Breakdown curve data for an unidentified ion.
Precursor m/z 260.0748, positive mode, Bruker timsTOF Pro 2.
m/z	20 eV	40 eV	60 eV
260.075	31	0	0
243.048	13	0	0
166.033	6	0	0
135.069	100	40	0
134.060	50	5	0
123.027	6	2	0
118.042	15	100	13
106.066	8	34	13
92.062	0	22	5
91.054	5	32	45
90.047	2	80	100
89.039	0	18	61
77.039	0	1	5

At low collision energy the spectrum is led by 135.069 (C8H9NO+); at high energy, 90.047 (C7H6+) takes over.
{"adduct": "[M+H]+", "fragments": "243.048 C14H11O2S+, 135.069 C8H9NO+, 134.060 C8H8NO+, 118.042 C8H6O+, 106.066 C7H8N+, 92.062 C7H8+, 91.054 C7H7+, 90.047 C7H6+", "formula": "C14H13NO2S", "smiles": "NC(=O)c1ccc(CSc2ccc(O)cc2)cc1"}
